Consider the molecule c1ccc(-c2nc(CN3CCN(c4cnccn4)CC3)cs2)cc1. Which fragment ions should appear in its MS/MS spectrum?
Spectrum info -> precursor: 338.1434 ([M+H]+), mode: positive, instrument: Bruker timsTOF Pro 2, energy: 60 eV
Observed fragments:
strong (>30%): 70.9961 104.0501
medium (5-30%): 77.0397 [C6H5+] 122.0723 [C6H8N3+] 147.0270 174.0381 [C10H8NS+]
weak (<5%): 79.0301 [C4H3N2+] 95.0607 [C5H7N2+] 120.0561 [C6H6N3+] 130.0658 148.0876 [C8H10N3+]
